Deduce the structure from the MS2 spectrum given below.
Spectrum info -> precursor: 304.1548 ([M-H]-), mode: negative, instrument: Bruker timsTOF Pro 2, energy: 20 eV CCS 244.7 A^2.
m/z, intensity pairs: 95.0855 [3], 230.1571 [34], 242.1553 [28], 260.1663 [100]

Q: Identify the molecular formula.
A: C17H23NO4
Q: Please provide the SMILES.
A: c1ccc(C(C)(NC(=O)C2CCOC2C(C)C)C(=O)O)cc1
